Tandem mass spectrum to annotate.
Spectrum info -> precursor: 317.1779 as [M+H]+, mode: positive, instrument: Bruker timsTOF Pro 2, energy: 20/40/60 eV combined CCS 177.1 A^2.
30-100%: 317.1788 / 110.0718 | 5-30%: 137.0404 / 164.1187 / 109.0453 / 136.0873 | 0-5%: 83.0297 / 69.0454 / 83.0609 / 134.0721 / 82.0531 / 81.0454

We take [M+H]+, so the intact neutral weighs 317.1779 - 1.0073 = 316.1706 Da.
formula_candidates=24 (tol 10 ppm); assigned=C17H21FN4O; error=+2.2 ppm; rdbe=9
Top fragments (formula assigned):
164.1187 C9H14N3+, loss of C8H8FNO
137.0404 C8H6FO+, loss of C9H16N4
136.0873 C7H10N3+, loss of C10H12FNO
110.0718 C5H8N3+, loss of C12H14FNO
109.0453 C7H6F+, loss of C10H16N4O; fluorobenzyl
Possible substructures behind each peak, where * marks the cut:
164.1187 *C1CCN(c2nccn2C)CC1
137.0404 *C(=O)c1ccc(C)c(F)c1
109.0453 *c1ccc(C)c(F)c1
Formula C17H21FN4O - structure Cc1ccc(C(=O)NC2CCN(c3nccn3C)CC2)cc1F.
